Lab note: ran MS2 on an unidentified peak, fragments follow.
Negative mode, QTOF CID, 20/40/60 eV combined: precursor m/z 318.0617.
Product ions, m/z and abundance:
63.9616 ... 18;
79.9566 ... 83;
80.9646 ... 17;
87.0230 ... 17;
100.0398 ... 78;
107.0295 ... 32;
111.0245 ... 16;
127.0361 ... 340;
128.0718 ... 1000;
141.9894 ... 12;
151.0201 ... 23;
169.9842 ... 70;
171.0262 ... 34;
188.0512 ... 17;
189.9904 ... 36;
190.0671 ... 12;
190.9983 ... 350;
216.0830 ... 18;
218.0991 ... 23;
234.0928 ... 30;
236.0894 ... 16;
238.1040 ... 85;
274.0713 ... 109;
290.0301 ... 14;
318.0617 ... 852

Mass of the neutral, [M-H]- basis: 318.0617 + 1.0073 = 319.0690 Da
Searched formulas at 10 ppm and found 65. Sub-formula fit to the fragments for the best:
C13H15F2NO4S 0.0 ppm, 100%
C9H20ClFN3O2PS +1.1 ppm, 93%
C12H13F3N3O2P -2.4 ppm, 88%
C7H16F2N5O3PS +3.2 ppm, 99%
C7H19FN5O2PS2 -3.8 ppm, 90%
Top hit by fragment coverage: C13H15F2NO4S [0.0 ppm, RDBE 6]
Main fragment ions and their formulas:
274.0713 C12H14F2NO2S-, loss of carbon dioxide (CO2)
190.9983 C7H5F2O2S-, loss of C6H9NO2
128.0718 C6H10NO2-, loss of C7H4F2O2S
127.0361 C7H5F2-, loss of C6H9NO4S
79.9566 O3S-, loss of C13H14F2NO
Conclusion: 2-[N-cyclobutyl(2,4-difluorophenyl)methanesulfonamido]acetic acid, C13H15F2NO4S, O=C(O)CN(C1CCC1)S(=O)(=O)Cc1ccc(F)cc1F.
